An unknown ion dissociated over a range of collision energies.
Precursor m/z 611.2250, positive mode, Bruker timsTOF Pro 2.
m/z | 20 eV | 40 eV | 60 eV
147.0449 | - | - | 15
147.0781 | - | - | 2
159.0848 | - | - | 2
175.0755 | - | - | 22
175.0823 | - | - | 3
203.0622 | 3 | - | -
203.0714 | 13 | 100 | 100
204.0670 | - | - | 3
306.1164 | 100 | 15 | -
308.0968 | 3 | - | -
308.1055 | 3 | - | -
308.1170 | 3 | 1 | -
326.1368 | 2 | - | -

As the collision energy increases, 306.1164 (C16H20NO3S+) gives way to 203.0714 (C12H11O3+) as the dominant ion.
{"adduct": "[2M+H]+", "formula": "C16H19NO3S", "smiles": "CCOc1ccc2c(c1)C=C(C(=O)N1CCSCC1)CO2"}
